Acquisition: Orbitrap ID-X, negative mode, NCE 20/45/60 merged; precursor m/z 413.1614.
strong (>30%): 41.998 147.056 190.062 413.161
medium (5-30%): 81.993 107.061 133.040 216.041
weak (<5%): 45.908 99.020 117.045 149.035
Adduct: [M-H]-
Formula: C24H22N4O3
Fragments: 216.041 C10H6N3O3-; 190.062 C9H8N3O2-; 147.056 C8H7N2O-; 133.040 C7H5N2O-; 41.998 CNO-
Diagnostic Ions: 41.998 = cyanate
Groups: imide; urea; benzene ring
Smiles: Cc1ccc(-c2cccc(CNC(=O)Nc3cccc(N4C(=O)CNC4=O)c3)c2)cc1
